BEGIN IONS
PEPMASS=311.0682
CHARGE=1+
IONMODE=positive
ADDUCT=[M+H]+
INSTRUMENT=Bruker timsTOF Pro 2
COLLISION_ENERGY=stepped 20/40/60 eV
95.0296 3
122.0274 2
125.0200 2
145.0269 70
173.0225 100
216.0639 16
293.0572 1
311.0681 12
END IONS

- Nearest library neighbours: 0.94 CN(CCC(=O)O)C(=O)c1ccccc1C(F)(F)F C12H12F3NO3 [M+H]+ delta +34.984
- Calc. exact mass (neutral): 310.0599
- Which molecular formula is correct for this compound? C11H13F3N2O3S
- Write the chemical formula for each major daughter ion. 216.0639 C10H9F3NO+, 145.0269 C7H4F3+
- Tentative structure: c1cc(C(=O)NCCNS(C)(=O)=O)ccc1C(F)(F)F
